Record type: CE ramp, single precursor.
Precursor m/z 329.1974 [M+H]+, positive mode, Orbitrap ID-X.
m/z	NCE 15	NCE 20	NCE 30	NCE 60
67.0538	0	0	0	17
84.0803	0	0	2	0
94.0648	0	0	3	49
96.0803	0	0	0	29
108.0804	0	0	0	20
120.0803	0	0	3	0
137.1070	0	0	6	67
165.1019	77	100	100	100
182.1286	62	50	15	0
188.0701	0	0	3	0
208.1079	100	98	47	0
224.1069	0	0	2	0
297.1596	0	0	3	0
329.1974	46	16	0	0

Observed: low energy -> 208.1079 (C10H14N3O2+) base peak; high energy -> 165.1019 (C9H13N2O+) base peak.
- Which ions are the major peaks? 208.1079 C10H14N3O2+, 182.1286 C9H16N3O+, 165.1019 C9H13N2O+, 137.1070 C8H13N2+, 108.0804 C7H10N+, 96.0803 C6H10N+, 94.0648 C6H8N+, 67.0538 C5H7+
- Neutral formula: C18H24N4O2
- State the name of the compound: 4-(5-AMINO-4-METHYL-1,2-OXAZOL-3-YL)-N-(2-PHENYLETHYL)PIPERIDINE-1-CARBOXAMIDE
- SMILES: Cc1c(C2CCN(C(=O)NCCc3ccccc3)CC2)noc1N
